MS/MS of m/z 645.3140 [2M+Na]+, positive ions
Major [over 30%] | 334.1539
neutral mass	311.1634
formula	C18H21N3O2
instrument	Bruker timsTOF Pro 2
collision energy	40 eV
ccs	247.6
